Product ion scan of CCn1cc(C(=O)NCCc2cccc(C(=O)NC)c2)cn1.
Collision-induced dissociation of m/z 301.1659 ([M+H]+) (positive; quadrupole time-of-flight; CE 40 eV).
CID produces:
ProductMz;Int.;Ion
77.039;5.9;C6H5+
95.024;37.9;C4H3N2O+
97.077;11.2;C5H9N2+
103.055;40.2;C8H7+
105.071;5.5;C8H9+
123.056;100.0;C6H7N2O+
131.050;89.8;C9H7O+
270.124;12.5;C15H16N3O2+
